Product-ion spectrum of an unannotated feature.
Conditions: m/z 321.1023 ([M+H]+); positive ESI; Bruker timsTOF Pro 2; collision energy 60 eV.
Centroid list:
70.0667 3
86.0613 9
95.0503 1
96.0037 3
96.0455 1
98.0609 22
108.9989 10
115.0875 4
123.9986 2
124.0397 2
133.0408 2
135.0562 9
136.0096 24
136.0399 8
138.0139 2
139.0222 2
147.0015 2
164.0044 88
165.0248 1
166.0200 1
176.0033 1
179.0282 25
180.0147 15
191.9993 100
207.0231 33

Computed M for [M+H]+: 321.1023 - 1.0073 = 320.0950
75 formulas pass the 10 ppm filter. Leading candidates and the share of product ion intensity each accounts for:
C8H15F3N4O6 +2.0 ppm, 86%
C14H16N4O3S +2.2 ppm, 95%
C13H18ClFN2O4 +3.5 ppm, 89%
C12H18FN2O5P +4.0 ppm, 93%
Tie-break: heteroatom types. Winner C14H16N4O3S (+2.2 ppm, RDBE 9); runner-up C12H18FN2O5P needs more element kinds.
Given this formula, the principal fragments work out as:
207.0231 C9H7N2O2S+, loss of C5H10N2O
191.9993 C8H4N2O2S+, loss of C6H13N2O
179.0282 C8H7N2OS+, loss of C6H10N2O2
164.0044 C7H4N2OS+, loss of C7H13N2O2
136.0096 C6H4N2S+, loss of C8H13N2O3
Portions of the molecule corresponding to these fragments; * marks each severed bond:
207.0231 *C(=O)Nc1nc2ccc(OC)cc2s1
191.9993 *Oc1ccc2nc(NC(*)=O)sc2c1
179.0282 *Nc1nc2ccc(OC)cc2s1
164.0044 *Nc1nc2ccc(O*)cc2s1
Pretty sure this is COc1ccc2nc(NC(=O)N3CCC(C(N)=O)C3)sc2c1 - formula checks out as C14H16N4O3S.
